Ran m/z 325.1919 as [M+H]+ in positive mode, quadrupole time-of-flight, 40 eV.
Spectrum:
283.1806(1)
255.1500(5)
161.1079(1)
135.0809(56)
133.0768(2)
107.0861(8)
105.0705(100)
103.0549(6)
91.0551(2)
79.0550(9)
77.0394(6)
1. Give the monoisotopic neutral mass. 324.1838
2. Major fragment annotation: 135.0809 C9H11O+, 105.0705 C8H9+, 79.0550 C6H7+
3. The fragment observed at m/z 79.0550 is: C6H7+
4. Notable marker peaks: 77.0394 = phenyl
5. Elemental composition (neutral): C20H24N2O2
6. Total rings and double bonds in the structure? 10
7. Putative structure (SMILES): COc1ccc(C)cc1CN1CCCN(C(C)=O)c2ccccc21
